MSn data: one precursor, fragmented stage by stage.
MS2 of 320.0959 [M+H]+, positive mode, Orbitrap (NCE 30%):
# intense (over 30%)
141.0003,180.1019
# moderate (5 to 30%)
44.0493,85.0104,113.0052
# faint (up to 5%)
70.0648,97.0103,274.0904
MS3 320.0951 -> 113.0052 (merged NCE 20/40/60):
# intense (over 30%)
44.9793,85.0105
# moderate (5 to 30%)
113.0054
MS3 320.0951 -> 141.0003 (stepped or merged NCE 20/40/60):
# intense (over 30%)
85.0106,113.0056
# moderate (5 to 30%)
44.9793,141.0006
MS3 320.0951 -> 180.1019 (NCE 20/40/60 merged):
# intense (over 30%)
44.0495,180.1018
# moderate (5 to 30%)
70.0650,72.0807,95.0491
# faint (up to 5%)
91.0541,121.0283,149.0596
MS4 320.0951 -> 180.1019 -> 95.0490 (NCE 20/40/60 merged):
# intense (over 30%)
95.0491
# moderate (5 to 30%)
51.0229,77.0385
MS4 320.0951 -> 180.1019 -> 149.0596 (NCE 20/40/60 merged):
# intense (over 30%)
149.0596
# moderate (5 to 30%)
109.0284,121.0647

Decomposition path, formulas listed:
C16H18NO4S+ -(C11H13NO3)-> C5H5OS+
C16H18NO4S+ -(C10H13NO2)-> C6H5O2S+
C16H18NO4S+ -(C6H4O2S)-> C10H14NO2+ -(C4H7NO)-> C6H7O+
C16H18NO4S+ -(C6H4O2S)-> C10H14NO2+ -(CH5N)-> C9H9O2+
Composition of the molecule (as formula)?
C16H17NO4S
Structure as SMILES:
CN(CC1COc2ccccc2O1)C(C(=O)O)c1ccsc1
